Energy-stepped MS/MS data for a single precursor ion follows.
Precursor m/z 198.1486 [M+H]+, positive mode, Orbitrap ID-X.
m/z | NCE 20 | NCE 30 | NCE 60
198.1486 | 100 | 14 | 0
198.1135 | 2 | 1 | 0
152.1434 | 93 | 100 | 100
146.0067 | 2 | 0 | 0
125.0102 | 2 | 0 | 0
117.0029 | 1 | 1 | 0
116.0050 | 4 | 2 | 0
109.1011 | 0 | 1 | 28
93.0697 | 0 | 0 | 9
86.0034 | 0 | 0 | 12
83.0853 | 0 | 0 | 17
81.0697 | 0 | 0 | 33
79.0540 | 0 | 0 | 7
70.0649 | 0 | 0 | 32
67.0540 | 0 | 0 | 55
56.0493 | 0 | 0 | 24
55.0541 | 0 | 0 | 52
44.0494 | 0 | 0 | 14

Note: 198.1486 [C11H20NO2+] is the top peak at low CE, replaced by 152.1434 [C10H18N+] once the energy is high.
Question: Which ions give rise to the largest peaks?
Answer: 152.1434 C10H18N+, 109.1011 C8H13+, 83.0853 C6H11+, 81.0697 C6H9+, 70.0649 C4H8N+, 67.0540 C5H7+, 56.0493 C3H6N+, 55.0541 C4H7+
Question: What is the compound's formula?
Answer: C11H19NO2
Question: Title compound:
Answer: trans-4-Cyclohexyl-L-proline
Question: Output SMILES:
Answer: O=C(O)C1CC(C2CCCCC2)CN1
